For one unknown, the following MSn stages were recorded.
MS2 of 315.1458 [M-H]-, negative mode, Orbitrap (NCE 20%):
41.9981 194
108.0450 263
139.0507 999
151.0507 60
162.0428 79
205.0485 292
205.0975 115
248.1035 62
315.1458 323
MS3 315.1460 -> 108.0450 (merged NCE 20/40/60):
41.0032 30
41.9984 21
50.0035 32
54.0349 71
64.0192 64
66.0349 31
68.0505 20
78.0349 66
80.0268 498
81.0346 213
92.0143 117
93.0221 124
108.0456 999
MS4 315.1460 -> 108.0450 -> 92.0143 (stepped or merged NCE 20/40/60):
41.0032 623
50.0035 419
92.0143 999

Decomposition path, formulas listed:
C16H19N4O3- -(C10H13N3O2)-> C6H6NO- -(CH4)-> C5H2NO-
Q: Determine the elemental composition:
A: C16H20N4O3
Q: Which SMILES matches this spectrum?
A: CC(C)C(NC(=O)c1cccc(=O)n1C)c1nc(C2CC2)no1
